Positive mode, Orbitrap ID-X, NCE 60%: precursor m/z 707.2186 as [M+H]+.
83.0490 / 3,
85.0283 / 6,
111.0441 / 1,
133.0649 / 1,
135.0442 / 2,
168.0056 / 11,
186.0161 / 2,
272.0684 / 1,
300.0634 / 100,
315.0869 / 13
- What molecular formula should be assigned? C33H38O17
- Can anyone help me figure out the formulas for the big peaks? 315.0869 C17H15O6+, 300.0634 C16H12O6+, 168.0056 C7H4O5+, 85.0283 C4H5O2+
- What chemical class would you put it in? Flavonoids / Flavonoid glycosides
- Best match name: Isolinariinn C
- Structural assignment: COc1ccc(-c2cc(=O)c3c(O)c(OC)c(OC4OC(COC5OC(C)C(O)C(OC(C)=O)C5OC(C)=O)C(O)C(O)C4O)cc3o2)cc1
